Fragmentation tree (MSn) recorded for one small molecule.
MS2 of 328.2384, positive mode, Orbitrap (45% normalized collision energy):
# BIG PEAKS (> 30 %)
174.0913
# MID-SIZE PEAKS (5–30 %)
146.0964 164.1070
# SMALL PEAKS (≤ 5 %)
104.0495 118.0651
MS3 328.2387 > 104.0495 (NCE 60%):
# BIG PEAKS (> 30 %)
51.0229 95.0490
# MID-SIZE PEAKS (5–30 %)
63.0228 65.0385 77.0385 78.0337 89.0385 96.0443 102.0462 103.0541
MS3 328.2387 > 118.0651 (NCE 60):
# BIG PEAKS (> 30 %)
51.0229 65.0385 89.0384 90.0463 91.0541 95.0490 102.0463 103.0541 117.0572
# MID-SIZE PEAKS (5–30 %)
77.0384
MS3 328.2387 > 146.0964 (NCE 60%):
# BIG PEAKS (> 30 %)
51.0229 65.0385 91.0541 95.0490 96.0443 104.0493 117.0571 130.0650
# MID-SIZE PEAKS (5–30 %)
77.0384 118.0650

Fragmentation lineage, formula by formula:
C20H30N3O+ -(C13H24N2O)-> C7H6N+
C20H30N3O+ -(C12H22N2O)-> C8H8N+
C20H30N3O+ -(C10H18N2O)-> C10H12N+
1. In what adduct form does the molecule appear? [M+H]+
2. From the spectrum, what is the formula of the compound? C20H29N3O
3. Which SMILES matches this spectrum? O=C(c1cccc(N2CCCC2)c1)N1CCCC(C2CCNC2)C1
